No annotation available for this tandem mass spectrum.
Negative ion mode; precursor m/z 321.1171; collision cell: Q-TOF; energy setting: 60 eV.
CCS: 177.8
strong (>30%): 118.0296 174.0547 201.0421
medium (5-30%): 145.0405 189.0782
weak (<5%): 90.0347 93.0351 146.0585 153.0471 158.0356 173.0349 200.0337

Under [M-H]-, neutral M equals 321.1171 + 1.0073 = 322.1244 Da.
Mass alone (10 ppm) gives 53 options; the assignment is C15H16F2N4O2, error +0.8 ppm, RDBE 9.
Identify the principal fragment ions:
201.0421 C9H5N4O2-, loss of C6H10F2
189.0782 C9H9N4O-, loss of C6H6F2O
158.0356 C8H4N3O-, loss of C7H11F2NO
145.0405 C8H5N2O-, loss of C7H10F2N2O
Fragments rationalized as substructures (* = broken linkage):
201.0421 *Oc1ccccc1-c1nnc(NC(*)=O)[nH]1
189.0782 *Nc1nnc(-c2ccccc2OC)[nH]1
158.0356 *Oc1ccccc1-c1nnc(*)[nH]1
The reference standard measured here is 3,3-difluoro-N-[5-(2-methoxyphenyl)-4H-1,2,4-triazol-3-yl]cyclopentane-1-carboxamide, C15H16F2N4O2, COc1ccccc1-c1nnc(NC(=O)C2CCC(F)(F)C2)[nH]1.
